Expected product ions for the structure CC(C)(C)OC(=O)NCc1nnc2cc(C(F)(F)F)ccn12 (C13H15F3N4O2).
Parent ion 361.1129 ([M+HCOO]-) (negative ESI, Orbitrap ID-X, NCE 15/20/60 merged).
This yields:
INTENSE, > 30 %: 44.998 [CHO2-], 186.028 [C7H3F3N3-], 241.034. MODERATE, 5–30 %: 315.107 [C13H14F3N4O2-]. FAINT, ≤ 5 %: 134.022, 159.017, 213.039 [C8H4F3N4-], 259.044.
